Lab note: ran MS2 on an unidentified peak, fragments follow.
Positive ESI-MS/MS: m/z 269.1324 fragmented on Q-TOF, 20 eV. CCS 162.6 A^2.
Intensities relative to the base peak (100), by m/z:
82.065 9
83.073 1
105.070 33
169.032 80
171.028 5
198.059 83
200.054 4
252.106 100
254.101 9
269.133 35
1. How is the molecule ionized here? [M+H]+
2. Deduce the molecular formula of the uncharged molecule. C13H20N2O2S
3. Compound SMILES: Cc1ccc(S(=O)(=O)N2CCC(N)CC2)c(C)c1
